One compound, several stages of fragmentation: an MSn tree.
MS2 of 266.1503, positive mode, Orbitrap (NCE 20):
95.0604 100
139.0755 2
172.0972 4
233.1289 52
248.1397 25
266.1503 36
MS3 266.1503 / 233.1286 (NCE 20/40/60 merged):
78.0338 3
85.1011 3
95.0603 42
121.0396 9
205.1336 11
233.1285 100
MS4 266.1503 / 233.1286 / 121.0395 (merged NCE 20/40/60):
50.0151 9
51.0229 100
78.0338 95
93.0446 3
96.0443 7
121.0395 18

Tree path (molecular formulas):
C13H20N3O3+, minus H3NO gives C13H17N2O2+, minus C7H12O gives C6H5N2O+
adduct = [M+H]+
formula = C13H19N3O3
class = Organoheterocyclic compounds > Pyridines and derivatives
smiles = O=C(CCCCCCC(=O)Nc1cccnc1)NO
name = pyroxamide
